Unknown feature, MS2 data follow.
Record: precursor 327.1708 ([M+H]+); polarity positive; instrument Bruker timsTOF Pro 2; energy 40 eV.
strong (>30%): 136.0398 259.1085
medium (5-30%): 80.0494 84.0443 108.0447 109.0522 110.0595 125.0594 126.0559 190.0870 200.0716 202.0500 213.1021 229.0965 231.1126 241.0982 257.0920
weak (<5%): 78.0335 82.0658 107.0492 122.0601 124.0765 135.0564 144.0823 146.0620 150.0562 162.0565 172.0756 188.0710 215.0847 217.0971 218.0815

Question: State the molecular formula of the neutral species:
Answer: C19H22N2O3
Question: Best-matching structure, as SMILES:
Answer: c1(=O)cc(C(=O)Nc2cccc(OC3CCCC3)c2C)ccn1C
Question: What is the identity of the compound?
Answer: N-[3-(cyclopentyloxy)-2-methylphenyl]-1-methyl-2-oxo-1,2-dihydropyridine-4-carboxamide
